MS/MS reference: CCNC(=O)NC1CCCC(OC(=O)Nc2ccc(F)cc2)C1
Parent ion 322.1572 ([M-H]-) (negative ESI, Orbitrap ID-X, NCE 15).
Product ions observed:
114.0914,0.07
185.1279,1.00
